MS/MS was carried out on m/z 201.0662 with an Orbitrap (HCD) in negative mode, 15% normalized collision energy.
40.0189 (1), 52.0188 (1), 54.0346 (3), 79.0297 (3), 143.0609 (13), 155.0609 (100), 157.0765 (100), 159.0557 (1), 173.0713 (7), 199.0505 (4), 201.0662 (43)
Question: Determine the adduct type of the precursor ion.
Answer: [M-H]-
Question: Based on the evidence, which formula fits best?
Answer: C11H10N2O2
Question: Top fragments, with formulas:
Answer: 173.0713 C10H9N2O-, 157.0765 C10H9N2-, 155.0609 C10H7N2-, 143.0609 C9H7N2-, 79.0297 C4H3N2-
Question: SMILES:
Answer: O=C(O)Cn1ccc(-c2ccccc2)n1
Question: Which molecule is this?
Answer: (3-phenyl-1H-pyrazol-1-yl)acetic acid
